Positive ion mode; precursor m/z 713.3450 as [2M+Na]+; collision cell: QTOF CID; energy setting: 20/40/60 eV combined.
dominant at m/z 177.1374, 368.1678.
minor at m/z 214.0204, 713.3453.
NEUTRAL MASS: 345.1776
FORMULA: C15H22F3N5O
SMILES: O=C(Nc1ccn(CC(F)(F)F)n1)N1CCCC1CN1CCCC1
